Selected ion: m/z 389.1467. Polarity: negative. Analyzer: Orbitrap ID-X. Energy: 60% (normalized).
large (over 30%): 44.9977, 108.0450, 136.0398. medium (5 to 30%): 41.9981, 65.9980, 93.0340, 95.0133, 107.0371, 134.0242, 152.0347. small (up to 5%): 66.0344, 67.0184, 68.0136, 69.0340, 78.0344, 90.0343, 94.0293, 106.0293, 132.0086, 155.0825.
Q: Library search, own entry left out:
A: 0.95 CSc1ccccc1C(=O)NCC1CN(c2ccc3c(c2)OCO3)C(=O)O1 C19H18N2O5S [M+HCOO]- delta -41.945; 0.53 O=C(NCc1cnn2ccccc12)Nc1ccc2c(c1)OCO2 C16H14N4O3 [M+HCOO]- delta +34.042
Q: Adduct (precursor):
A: [M+HCOO]-
Q: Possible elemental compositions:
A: C17H20N4O4 (+0.1 ppm), C13H25FO9 (+0.7 ppm), C11H26Cl2N6O2 (-2.7 ppm), C14H27ClF2N2OS (-4.6 ppm); 32 CHNOPSFCl formulas within 5 ppm
Q: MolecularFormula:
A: C17H20N4O4
Q: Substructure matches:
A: urea; benzene ring
Q: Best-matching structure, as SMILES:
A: Cc1noc(C2(NC(=O)Nc3ccc4c(c3)OCO4)CCCCC2)n1
